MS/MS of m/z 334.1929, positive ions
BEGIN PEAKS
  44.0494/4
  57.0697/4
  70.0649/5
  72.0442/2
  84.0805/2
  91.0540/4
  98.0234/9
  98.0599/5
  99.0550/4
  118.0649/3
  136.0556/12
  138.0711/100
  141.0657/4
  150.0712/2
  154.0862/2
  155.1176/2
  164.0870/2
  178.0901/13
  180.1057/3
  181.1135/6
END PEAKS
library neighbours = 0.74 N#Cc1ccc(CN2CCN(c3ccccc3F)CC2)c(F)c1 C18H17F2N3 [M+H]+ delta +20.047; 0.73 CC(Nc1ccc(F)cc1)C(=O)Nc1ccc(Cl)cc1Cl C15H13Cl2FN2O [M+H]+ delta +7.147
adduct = [M+H]+
candidate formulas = C18H24FN3O2 (+1.1 ppm), C13H27F4N3S (-1.7 ppm), C15H28ClF4N (+3.0 ppm), C16H29FNO3P (-3.9 ppm); 15 CHNOPSFCl formulas within 5 ppm
formula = C18H24FN3O2
precursor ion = C18H25FN3O2+
fragments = 181.1135 C10H14FN2+; 178.0901 C10H11FN2+; 138.0711 C8H9FN+; 136.0556 C8H7FN+; 98.0234 C4H4NO2+
smiles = CC(C)CN1C(=O)CC(N2CCN(c3ccc(F)cc3)CC2)C1=O
instrument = Orbitrap ID-X
collision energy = 60% (normalized)
